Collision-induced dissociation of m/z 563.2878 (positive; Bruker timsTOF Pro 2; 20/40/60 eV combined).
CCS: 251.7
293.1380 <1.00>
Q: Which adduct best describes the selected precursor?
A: [2M+Na]+
Q: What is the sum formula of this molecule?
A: C15H18N4O
Q: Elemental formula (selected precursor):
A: C30H36N8NaO2+
